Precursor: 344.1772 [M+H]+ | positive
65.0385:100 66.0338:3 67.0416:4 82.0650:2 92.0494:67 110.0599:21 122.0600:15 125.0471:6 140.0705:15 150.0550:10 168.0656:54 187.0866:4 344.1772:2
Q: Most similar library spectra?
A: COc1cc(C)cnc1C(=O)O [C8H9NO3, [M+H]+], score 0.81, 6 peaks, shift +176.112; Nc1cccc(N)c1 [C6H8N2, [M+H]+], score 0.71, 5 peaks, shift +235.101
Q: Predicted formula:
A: C19H22FN3O2
Q: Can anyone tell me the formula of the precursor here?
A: C19H23FN3O2+
Q: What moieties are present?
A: amide; methoxy; aniline nitrogen; benzene ring; pyridine; piperazine; aryl fluoride
Q: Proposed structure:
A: COc1cc(C)cnc1C(=O)N1CCN(c2cccc(F)c2)CC1C
Q: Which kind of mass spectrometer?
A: Orbitrap ID-X, MSn scans merged into one pseudo-MS2
Q: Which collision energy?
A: merged NCE 20/30/40/60
